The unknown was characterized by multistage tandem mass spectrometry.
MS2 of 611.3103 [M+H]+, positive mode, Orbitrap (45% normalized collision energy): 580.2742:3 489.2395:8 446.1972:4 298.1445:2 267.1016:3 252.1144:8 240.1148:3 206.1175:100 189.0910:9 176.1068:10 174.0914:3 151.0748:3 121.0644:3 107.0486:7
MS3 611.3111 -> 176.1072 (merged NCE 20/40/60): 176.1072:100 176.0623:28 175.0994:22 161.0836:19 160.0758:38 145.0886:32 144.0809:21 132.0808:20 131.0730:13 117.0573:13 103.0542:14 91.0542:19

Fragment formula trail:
C37H43N2O6+ -(C26H29NO5)-> C11H14NO+
Formula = C37H42N2O6
Smiles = COc1cc2c(cc1OC)C(Cc1ccc(O)c(Oc3cc4c(cc3OC)CCN(C)C4Cc3ccc(O)cc3)c1)N(C)CC2
Name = Liensinine
